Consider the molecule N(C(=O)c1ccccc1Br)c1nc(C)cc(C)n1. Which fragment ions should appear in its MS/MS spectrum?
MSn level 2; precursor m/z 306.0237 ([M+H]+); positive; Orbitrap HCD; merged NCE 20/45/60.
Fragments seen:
1) (67.0287 0.02)
2) (82.0647 0.02)
3) (94.0408 0.12)
4) (125.0705 0.24)
5) (172.9593 0.06)
6) (182.9437 1.00)
7) (288.0132 0.11)
8) (306.0236 0.97)
